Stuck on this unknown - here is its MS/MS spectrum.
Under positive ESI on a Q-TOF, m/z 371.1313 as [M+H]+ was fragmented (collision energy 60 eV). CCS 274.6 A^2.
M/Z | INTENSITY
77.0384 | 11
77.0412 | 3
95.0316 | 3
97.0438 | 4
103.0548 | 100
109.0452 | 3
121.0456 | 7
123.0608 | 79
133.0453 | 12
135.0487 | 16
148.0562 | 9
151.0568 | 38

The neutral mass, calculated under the [M+H]+ assumption, is 371.1313 - 1.0073 = 370.1240 Da.
Formula: C19H16F2N4O2, -0.3 ppm, RDBE 13 (one of 115 candidates at 10 ppm).
Explaining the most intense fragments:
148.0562 C9H7FN+, loss of C10H10FN3O2
133.0453 C9H6F+, loss of C10H11FN4O2
123.0608 C8H8F+, loss of C11H9FN4O2
109.0452 C7H6F+, loss of C12H11FN4O2; fluorobenzyl
97.0438 C6H6F+, loss of C13H11FN4O2
77.0384 C6H5+, loss of C13H12F2N4O2; phenyl
Substructures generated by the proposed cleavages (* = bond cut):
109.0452 *c1ccc(F)cc1C
Final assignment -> 1-(4-fluoro-2-methylphenyl)-N-(6-fluoro-3,4-dihydro-2H-1-benzopyran-4-yl)-1H-1,2,3-triazole-4-carboxamide, C19H16F2N4O2, Cc1cc(F)ccc1-n1cc(C(=O)NC2CCOc3ccc(F)cc32)nn1
Note: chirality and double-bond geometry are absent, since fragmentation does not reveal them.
